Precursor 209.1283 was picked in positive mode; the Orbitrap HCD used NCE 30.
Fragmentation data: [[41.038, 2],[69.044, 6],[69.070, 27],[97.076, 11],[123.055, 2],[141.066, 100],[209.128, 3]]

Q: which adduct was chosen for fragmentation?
[M+H]+
Which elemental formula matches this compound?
C11H16N2O2
Putative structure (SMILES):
CCc1c(C(=O)O)cnn1C1CCCC1
